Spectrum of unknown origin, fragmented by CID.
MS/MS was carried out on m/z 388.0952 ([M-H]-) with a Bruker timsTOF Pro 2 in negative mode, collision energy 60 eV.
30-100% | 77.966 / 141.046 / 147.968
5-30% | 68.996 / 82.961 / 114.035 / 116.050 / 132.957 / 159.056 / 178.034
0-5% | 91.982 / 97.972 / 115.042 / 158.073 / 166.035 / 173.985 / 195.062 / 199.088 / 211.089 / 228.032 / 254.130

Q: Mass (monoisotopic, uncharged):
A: 389.1021
Q: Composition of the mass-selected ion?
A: C16H17F3N3O3S-
Q: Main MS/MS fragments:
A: 178.034 C6H9FNO2S-, 159.056 C9H7N2O-, 147.968 CHF3NO2S-, 141.046 C9H5N2-, 132.957 CF3O2S-, 116.050 C8H6N-, 114.035 C8H4N-, 77.966 NO2S-
Q: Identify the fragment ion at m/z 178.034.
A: C6H9FNO2S-
Q: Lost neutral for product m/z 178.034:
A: C10H8F2N2O
Q: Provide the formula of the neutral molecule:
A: C16H18F3N3O3S
Q: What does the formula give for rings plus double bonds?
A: 8
Q: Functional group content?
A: amide, sulfonamide, benzene ring, indole, piperidine, trifluoromethyl
Q: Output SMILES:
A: O=C(NCC1CCN(S(=O)(=O)C(F)(F)F)CC1)c1cccc2cc[nH]c12
Q: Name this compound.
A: N-[(1-trifluoromethanesulfonylpiperidin-4-yl)methyl]-1H-indole-7-carboxamide
